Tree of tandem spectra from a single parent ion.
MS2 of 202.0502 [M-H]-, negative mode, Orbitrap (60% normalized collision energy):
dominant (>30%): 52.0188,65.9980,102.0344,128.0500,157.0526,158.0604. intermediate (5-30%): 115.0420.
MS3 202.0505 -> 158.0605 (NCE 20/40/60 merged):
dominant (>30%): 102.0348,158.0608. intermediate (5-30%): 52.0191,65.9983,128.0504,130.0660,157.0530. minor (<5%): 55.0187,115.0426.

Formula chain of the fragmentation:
C11H8NO3- -(CO2)-> C10H8NO-
{"formula": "C11H9NO3", "smiles": "Cn1c(C(=O)O)cc(=O)c2ccccc21"}
